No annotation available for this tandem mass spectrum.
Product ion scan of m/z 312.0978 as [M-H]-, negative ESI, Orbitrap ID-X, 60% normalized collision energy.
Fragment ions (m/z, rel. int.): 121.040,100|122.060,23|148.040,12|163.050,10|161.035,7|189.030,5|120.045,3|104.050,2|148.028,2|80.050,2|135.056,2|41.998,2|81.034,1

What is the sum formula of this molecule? C16H15N3O4. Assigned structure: c1(C)cc(C)c(C(=O)Nc2ccc3c(c2)NC(=O)CO3)c(=O)[nH]1.
